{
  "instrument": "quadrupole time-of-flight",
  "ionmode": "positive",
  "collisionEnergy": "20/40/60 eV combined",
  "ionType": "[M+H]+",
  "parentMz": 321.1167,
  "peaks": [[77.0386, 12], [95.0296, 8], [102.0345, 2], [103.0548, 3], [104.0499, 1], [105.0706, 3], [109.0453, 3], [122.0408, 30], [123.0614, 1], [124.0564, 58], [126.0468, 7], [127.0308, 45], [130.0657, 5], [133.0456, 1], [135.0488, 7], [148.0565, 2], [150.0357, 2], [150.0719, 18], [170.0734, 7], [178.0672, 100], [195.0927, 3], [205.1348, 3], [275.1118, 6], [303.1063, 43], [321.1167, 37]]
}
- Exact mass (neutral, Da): 320.1085
- Which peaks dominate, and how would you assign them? 303.1063 C15H13F2N4O+, 95.0296 C6H4F+, 77.0386 C6H5+
- Anyone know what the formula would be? C15H14F2N4O2
- Functional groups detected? amide; lactam; benzene ring; pyrazole; aryl fluoride
- Proposed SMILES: Cc1[nH]nc(C(=O)NC2CCN(c3ccccc3F)C2=O)c1F
